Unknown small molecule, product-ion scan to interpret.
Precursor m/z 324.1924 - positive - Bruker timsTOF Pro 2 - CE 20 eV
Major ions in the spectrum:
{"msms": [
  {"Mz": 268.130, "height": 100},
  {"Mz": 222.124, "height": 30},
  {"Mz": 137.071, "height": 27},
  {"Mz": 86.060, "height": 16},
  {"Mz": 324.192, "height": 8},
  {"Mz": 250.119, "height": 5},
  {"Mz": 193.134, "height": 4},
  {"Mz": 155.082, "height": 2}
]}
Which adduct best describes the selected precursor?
[M+H]+
What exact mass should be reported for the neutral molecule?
323.1845
Write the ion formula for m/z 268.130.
C12H18N3O4+
Suggest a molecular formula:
C16H25N3O4
Calc. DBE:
6
Functional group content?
carboxylic acid; amide; morpholine; pyrazole
What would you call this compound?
4-[1-tert-butyl-5-(propan-2-yl)-1H-pyrazole-3-carbonyl]morpholine-3-carboxylic acid
Elucidated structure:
CC(C)c1cc(C(=O)N2CCOCC2C(=O)O)nn1C(C)(C)C
